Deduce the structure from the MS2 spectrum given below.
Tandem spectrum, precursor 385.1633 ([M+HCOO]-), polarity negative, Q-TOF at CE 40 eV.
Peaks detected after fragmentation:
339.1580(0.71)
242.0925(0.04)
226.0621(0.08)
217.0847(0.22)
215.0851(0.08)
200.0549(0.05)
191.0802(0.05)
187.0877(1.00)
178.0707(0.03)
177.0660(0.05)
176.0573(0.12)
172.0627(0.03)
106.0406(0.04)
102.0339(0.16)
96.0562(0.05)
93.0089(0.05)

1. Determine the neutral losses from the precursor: CH2O2 (formic acid from the adduct) to 339.1580
2. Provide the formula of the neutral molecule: C17H20N6O2
3. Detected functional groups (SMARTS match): amide; methoxy; benzene ring; pyrazole
4. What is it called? N-[(4,5-dimethyl-4H-1,2,4-triazol-3-yl)methyl]-1-[(4-methoxyphenyl)methyl]-1H-pyrazole-4-carboxamide
5. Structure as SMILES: COc1ccc(Cn2cc(C(=O)NCc3nnc(C)n3C)cn2)cc1
